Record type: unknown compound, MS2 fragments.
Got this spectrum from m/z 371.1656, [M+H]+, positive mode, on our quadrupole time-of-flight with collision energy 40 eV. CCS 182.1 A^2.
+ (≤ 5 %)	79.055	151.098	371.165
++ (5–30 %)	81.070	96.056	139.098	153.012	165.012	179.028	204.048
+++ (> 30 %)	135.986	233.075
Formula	C18H22N6OS
Smiles	CN(Cc1nccc(N)n1)C1CCCN(C(=O)c2sccc2C#N)CC1
Name	2-(4-{[(4-aminopyrimidin-2-yl)methyl](methyl)amino}azepane-1-carbonyl)thiophene-3-carbonitrile
